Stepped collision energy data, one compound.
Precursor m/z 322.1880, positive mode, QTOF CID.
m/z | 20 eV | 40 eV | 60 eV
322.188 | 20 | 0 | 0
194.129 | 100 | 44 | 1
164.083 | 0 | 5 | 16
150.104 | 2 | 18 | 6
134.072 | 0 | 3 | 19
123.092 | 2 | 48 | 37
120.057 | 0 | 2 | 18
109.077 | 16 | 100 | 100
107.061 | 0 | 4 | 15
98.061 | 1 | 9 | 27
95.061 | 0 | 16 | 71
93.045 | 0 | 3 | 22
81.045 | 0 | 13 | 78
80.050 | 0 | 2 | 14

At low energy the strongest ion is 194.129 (C10H16N3O+), but at high energy 109.077 (C6H9N2+) outgrows it.
{"adduct": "[M+H]+", "fragments": "194.129 C10H16N3O+; 164.083 C8H10N3O+; 150.104 C8H12N3+; 134.072 C7H8N3+; 123.092 C7H11N2+; 120.057 C6H6N3+; 109.077 C6H9N2+; 107.061 C6H7N2+", "formula": "C15H23N5O3", "smiles": "CCn1cc(C2CN(Cc3nc(CCOC)no3)CCO2)cn1"}
